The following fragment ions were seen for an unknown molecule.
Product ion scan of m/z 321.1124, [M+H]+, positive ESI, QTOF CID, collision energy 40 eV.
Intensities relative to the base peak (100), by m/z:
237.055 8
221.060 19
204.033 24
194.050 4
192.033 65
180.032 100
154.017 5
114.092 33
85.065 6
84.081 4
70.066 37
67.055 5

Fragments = 192.033 C9H7ClN3+, 180.032 C8H7ClN3+, 70.066 C4H8N+
Formula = C15H17ClN4O2
Rdbe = 9
Smiles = N#Cc1cnc(NC2CCN(C3CCOCC3)C2=O)c(Cl)c1
Name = 5-chloro-6-{[1-(oxan-4-yl)-2-oxopyrrolidin-3-yl]amino}pyridine-3-carbonitrile
